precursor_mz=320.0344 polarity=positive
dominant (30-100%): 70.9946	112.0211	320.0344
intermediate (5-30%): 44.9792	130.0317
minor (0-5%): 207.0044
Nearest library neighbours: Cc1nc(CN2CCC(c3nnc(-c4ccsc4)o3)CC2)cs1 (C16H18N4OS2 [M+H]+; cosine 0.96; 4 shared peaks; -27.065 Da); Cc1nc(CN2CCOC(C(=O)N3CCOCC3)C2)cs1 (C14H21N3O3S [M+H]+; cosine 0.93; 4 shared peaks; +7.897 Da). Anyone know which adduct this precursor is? [M+H]+. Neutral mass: 319.0272. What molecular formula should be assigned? C14H13N3S3. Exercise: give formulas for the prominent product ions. 207.0044 C9H7N2S2+, 112.0211 C5H6NS+, 44.9792 CHS+. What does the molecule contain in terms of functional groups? thioether, thiophene, thiazole, pyrimidine. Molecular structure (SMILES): n1cnc(SCc2csc(C)n2)c2c3c(sc12)CCC3. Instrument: Orbitrap ID-X. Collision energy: merged NCE 20/30/60.
